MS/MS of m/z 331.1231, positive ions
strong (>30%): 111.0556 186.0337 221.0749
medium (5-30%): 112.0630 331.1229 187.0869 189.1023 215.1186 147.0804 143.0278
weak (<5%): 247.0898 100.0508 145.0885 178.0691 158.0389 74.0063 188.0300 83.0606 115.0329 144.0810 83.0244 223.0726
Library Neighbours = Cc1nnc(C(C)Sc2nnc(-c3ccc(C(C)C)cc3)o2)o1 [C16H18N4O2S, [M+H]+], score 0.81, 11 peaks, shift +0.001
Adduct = [M+H]+
Neutral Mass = 330.1150
Candidate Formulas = C16H18N4O2S (+2.4 ppm), C8H23ClN8S2 (-5.3 ppm), C10H18ClF3N6O (-7.4 ppm), C14H28Cl2O2S (-8.7 ppm), C16H15FN4O3 (+9.1 ppm); 68 CHNOPSFCl formulas within 10 ppm
Formula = C16H18N4O2S
Groups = thioether; benzene ring
Smiles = Cc1cc(C)c(-c2nnc(SC(C)c3nnc(C)o3)o2)c(C)c1
Name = 2-{[1-(5-methyl-1,3,4-oxadiazol-2-yl)ethyl]sulfanyl}-5-(2,4,6-trimethylphenyl)-1,3,4-oxadiazole
Instrument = Bruker timsTOF Pro 2
Collision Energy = 20 eV
Ccs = 180.7
